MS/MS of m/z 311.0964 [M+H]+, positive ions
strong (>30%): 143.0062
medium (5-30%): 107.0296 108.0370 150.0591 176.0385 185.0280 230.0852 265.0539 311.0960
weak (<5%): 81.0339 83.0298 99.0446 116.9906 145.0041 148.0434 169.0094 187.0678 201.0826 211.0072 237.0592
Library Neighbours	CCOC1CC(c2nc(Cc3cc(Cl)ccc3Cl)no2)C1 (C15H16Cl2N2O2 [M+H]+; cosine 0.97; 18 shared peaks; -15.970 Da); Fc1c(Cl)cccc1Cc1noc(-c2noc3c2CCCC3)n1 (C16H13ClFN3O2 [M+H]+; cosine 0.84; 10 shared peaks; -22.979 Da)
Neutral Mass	310.0884
Formula	C15H16ClFN2O2
Fragments	265.0539 C13H11ClFN2O+; 230.0852 C13H11FN2O+; 211.0072 C9H5ClFN2O+; 185.0280 C8H7ClFN2+; 150.0591 C8H7FN2+; 143.0062 C7H5ClF+; 108.0370 C7H5F+; 107.0296 C7H4F+
Neutral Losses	C2H6O (ethanol) to 265.0539
Smiles	CCOC1CC(c2nc(Cc3cccc(Cl)c3F)no2)C1
Instrument	Bruker timsTOF Pro 2
Collision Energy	20/40/60 eV combined
Ccs	163.6
